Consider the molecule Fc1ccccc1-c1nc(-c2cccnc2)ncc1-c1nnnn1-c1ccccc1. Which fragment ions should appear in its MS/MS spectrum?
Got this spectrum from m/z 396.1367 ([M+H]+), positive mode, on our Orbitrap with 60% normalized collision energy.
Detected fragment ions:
质荷比	相对强度 %
105.045	100
134.040	38
250.078	35
269.083	32
321.114	31
131.061	31
348.125	24
244.087	20
79.042	19
217.077	15
368.131	12
245.083	12
107.029	11
223.067	11
171.036	9
117.045	9
